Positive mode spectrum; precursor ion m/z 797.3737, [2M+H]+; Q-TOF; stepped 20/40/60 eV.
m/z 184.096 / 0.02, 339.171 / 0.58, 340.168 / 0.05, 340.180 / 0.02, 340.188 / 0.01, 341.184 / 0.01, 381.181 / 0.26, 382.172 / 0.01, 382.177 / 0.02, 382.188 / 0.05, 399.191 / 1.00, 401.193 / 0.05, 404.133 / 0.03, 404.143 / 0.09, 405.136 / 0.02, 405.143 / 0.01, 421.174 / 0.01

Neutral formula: C22H26N2O5
Note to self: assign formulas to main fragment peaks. 399.191 C22H27N2O5+, 381.181 C22H25N2O4+, 339.171 C20H23N2O3+
Which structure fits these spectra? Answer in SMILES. CCc1ccc(-c2cc(C(=O)N3CC4(CCOCC4)CC3CC(=O)O)no2)cc1
